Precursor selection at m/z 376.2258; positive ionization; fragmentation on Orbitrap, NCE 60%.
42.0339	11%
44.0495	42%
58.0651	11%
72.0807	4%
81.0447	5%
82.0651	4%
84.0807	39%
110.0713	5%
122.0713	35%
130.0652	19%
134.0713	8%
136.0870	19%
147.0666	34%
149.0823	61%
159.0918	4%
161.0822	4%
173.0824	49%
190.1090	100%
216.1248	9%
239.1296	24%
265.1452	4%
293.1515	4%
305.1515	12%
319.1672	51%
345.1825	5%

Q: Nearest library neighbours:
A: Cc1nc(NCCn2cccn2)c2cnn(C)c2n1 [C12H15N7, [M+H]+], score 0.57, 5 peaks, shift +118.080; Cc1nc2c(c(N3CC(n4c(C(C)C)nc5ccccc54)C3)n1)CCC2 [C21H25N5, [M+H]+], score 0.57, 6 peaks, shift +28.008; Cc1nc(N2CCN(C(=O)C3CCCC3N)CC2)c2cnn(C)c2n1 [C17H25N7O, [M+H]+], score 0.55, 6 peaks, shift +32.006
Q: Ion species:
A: [M+H]+
Q: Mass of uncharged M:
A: 375.2171
Q: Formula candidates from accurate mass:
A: C10H30FN9O3S (+2.4 ppm), C18H34NO5P (+2.8 ppm), C25H29NO2 (-3.5 ppm), C21H25N7 (+3.7 ppm); 19 CHNOPSFCl formulas within 5 ppm
Q: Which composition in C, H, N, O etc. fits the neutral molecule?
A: C21H25N7
Q: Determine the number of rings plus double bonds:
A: 13
Q: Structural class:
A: Organoheterocyclic compounds > Diazinanes > Piperazines
Q: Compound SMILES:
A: c1(N2CCN(C)CC2)cc(Nc2cc(C)[nH]n2)nc(C=Cc2ccccc2)n1
